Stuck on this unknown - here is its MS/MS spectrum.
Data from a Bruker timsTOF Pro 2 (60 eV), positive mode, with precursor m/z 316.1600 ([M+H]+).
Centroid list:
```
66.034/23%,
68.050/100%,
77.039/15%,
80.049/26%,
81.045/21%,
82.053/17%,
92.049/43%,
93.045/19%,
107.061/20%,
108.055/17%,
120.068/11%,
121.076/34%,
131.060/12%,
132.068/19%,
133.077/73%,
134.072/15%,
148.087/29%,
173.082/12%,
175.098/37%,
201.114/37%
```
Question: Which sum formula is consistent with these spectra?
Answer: C16H21N5S
Question: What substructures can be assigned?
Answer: pyrimidine
Question: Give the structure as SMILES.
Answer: Cc1cc(Sc2nnc(C(C)C)n2C2CC2)nc(C2CC2)n1
